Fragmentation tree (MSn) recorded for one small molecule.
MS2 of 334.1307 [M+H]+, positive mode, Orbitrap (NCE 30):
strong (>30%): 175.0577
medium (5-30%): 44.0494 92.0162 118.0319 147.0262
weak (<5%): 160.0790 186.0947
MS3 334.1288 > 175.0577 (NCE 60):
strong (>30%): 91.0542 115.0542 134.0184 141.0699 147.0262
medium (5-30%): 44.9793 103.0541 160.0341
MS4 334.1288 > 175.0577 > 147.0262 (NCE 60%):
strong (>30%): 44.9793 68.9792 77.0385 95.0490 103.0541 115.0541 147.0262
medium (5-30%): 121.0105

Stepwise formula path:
C18H24NOS2+ -(C7H13NOS)-> C11H11S+ -(C2H4)-> C9H7S+
Q: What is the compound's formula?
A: C18H23NOS2
Q: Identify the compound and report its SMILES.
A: CC(Cc1csc2ccccc12)NC(=O)CSC1CCCC1
